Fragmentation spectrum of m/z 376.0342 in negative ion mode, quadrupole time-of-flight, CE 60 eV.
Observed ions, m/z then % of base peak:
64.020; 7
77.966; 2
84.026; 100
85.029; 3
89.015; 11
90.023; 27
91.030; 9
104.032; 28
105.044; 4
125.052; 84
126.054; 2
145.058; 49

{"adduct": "[M-H]-", "formula": "C14H14ClF2N3O3S", "smiles": "c1(C(F)F)c(C)nn(C)c1S(=O)(=O)NC1COc2cccc(Cl)c21"}
